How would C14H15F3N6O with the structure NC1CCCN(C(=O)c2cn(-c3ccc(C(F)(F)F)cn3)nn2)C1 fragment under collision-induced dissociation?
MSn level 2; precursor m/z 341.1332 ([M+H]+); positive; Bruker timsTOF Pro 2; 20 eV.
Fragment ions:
dominant, above 30% of base peak: 341.1339 [C14H16F3N6O+], 313.1273, 151.0874, 84.0814 [C5H10N+]. intermediate, 5-30%: 324.1074 [C14H13F3N5O+], 296.1012, 230.0543, 213.0277.
